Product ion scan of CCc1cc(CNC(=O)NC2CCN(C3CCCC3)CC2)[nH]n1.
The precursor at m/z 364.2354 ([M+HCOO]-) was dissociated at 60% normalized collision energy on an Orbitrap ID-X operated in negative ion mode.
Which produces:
Dominant [above 30% of base peak]: 44.9977 124.0875 [C6H10N3-]. Intermediate [5-30%]: 95.0609 [C5H7N2-].
